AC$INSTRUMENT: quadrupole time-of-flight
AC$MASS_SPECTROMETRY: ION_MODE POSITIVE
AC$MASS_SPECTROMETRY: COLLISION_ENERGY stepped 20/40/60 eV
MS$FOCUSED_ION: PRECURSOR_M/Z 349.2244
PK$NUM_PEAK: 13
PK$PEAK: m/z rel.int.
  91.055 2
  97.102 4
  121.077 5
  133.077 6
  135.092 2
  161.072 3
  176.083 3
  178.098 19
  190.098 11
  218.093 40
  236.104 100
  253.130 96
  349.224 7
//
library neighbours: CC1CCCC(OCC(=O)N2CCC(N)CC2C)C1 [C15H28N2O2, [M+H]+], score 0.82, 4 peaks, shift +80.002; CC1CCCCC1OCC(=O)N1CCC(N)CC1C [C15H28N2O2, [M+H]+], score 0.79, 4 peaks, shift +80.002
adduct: [M+H]+
formula: C18H28N4O3
fragments: 253.130 C11H17N4O3+; 236.104 C11H14N3O3+; 218.093 C11H12N3O2+; 190.098 C10H12N3O+; 178.098 C9H12N3O+
smiles: C(=O)(COC1CCCC(C)C1)N1CCCC(c2cc(C(N)=O)[nH]n2)C1
name: 3-(1-{2-[(3-methylcyclohexyl)oxy]acetyl}piperidin-3-yl)-1H-pyrazole-5-carboxamide
